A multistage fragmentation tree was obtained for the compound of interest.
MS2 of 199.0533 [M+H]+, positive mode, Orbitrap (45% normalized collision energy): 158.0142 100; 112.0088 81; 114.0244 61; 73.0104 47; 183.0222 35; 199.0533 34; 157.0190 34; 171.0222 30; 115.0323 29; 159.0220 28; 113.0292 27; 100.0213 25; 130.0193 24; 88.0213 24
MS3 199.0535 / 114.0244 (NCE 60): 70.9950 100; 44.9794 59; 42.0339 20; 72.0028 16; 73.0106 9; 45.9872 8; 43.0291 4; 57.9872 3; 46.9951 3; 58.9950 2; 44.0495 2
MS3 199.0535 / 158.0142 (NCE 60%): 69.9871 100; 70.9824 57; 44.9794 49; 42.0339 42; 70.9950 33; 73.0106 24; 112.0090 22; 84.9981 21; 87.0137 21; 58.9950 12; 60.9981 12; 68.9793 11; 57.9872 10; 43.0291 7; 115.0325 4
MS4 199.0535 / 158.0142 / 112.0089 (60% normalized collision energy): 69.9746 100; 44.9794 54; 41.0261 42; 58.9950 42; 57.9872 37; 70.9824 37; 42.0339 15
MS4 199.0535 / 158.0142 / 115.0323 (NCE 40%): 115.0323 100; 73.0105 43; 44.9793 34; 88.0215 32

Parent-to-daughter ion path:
C8H11N2O2S+, minus C4H5O2 gives C4H6N2S+
C8H11N2O2S+, minus C3H5 gives C5H6N2O2S+, minus CH2O2 gives C4H4N2S+
FORMULA: C8H10N2O2S
SMILES: N(c1nc(C)c(C(=O)O)s1)C1CC1
